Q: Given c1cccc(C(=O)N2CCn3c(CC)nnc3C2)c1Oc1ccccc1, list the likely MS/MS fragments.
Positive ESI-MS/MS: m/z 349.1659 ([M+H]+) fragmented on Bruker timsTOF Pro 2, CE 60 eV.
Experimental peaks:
197.0602 ... 100 <C13H9O2+>
141.0703 ... 41 <C11H9+>
115.0545 ... 29
168.0574 ... 9
77.0388 ... 9 <C6H5+>
121.0285 ... 6 <C7H5O2+>
169.0640 ... 6 <C12H9O+>
